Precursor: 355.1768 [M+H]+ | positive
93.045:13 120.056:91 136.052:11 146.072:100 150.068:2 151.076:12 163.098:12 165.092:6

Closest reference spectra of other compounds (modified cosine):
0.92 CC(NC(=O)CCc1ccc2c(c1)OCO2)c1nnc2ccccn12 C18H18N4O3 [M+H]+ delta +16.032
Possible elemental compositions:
C19H22N4O3 (+0.9 ppm), C17H24F2N4S (+1.6 ppm), C14H25F3N4OS (-1.7 ppm); 54 CHNOPSFCl formulas within 10 ppm
Neutral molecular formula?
C19H22N4O3
Major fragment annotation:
163.098 C8H11N4+; 146.072 C8H8N3+; 120.056 C6H6N3+
Give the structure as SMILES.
COc1cccc(CCC(=O)NC(C)c2nnc3ccccn23)c1OC
Which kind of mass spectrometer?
Bruker timsTOF Pro 2
Which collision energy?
40 eV
Collision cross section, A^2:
172.5
